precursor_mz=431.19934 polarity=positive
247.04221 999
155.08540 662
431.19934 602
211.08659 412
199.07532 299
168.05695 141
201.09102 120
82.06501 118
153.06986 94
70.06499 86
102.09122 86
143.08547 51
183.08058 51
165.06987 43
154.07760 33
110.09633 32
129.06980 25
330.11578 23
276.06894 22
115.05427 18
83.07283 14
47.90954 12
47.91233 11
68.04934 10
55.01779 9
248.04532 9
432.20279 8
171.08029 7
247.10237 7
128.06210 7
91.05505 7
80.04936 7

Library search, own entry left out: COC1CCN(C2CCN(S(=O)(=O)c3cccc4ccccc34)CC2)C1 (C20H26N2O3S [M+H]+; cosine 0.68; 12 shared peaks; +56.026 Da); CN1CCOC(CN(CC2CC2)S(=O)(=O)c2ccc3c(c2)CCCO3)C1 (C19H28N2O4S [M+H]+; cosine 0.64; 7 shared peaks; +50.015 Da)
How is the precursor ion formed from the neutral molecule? [M+H]+
What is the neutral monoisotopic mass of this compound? 430.1926
Formula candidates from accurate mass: C19H34F3O3PS (+0.5 ppm), C23H30N2O4S (-1.3 ppm), C17H33Cl2FN4O3 (+1.6 ppm), C12H26F3N10O2P (-2.2 ppm); 74 CHNOPSFCl formulas within 5 ppm
Formula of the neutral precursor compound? C23H30N2O4S
Top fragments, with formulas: 247.04221 C13H11O3S+; 168.05695 C12H8O+; 155.08540 C12H11+; 153.06986 C12H9+; 143.08547 C11H11+; 102.09122 C5H12NO+; 82.06501 C5H8N+; 70.06499 C4H8N+
What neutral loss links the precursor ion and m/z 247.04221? C10H20N2O
What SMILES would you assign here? COC1CCN(C2CCN(S(=O)(=O)c3ccc(Oc4cccc(C)c4)cc3)CC2)C1
Instrument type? Orbitrap ID-X
Energy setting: merged NCE 20/45/60
